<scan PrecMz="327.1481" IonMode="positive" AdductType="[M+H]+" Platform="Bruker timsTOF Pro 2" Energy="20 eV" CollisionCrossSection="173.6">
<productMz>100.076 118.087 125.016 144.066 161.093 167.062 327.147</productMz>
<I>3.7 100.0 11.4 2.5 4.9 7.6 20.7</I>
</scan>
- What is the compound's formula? C16H23ClN2O3
- Assigned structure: c1ccc(Cl)c(C(NC(=O)N2CCOC(CO)C2)C(C)C)c1
- Proper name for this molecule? N-[1-(2-chlorophenyl)-2-methylpropyl]-2-(hydroxymethyl)morpholine-4-carboxamide
